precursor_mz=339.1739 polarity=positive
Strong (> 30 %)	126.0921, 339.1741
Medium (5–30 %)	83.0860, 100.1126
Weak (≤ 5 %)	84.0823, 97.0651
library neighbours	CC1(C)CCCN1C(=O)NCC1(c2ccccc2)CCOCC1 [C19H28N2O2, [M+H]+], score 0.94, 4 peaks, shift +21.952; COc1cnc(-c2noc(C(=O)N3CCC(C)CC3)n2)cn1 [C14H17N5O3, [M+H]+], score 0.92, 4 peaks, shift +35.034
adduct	[M+H]+
formula	C17H26N2O3S
fragments	126.0921 C7H12NO+; 100.1126 C6H14N+; 84.0823 C5H10N+; 83.0860 C6H11+
smiles	CC1CCN(C(=O)NCCS(=O)(=O)CCc2ccccc2)CC1
instrument	Bruker timsTOF Pro 2
collision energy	20/40/60 eV combined
ccs	180.8
